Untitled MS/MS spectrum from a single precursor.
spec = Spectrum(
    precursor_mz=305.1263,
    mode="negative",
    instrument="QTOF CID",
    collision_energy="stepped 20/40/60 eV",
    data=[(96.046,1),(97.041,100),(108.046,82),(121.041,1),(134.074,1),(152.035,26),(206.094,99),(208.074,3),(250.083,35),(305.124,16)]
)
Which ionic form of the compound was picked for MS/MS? [M-H]-
Provide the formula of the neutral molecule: C14H18N4O4
Functional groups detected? amide, pyrazole
Best-matching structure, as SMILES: CCc1nocc1C(=O)NC1COCC1Oc1cnn(C)c1
Structure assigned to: 3-ethyl-N-[(3S,4S)-4-[(1-methyl-1H-pyrazol-4-yl)oxy]oxolan-3-yl]-1,2-oxazole-4-carboxamide
